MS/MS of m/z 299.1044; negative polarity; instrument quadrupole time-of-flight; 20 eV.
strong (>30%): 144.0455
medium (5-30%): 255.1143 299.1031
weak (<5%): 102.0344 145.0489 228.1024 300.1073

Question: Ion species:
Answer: [M-H]-
Question: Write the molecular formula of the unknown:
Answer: C16H16N2O4
Question: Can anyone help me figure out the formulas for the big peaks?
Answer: 255.1143 C15H15N2O2-; 144.0455 C9H6NO-
Question: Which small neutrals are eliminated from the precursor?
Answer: CO2 (carbon dioxide) to 255.1143
Question: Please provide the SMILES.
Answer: c1(-c2cc(C(=O)N3CCCCC3C(=O)O)no2)ccccc1
